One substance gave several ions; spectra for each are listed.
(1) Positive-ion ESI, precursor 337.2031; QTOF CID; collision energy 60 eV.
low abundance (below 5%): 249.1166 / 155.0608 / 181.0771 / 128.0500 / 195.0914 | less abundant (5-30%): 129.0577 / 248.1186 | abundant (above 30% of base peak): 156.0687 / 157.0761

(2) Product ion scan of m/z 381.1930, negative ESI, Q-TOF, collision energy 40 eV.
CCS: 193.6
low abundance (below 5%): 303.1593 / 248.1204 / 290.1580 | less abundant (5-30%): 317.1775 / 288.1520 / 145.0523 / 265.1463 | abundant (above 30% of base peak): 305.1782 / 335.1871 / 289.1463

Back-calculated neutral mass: 336.1958 from 337.2031 as [M+H]+, 336.1948 from 381.1930 as [M+HCOO]-.
FORMULA: C20H24N4O
FRAGMENTS: from the [M+HCOO]- precursor, 335.1871 C20H23N4O-; 317.1775 C20H21N4-; 305.1782 C19H21N4-; 289.1463 C18H17N4-; 288.1520 C19H18N3-
SMILES: Cc1nn(C)c(C)c1C1OCCC1CNc1ccnc2ccccc12
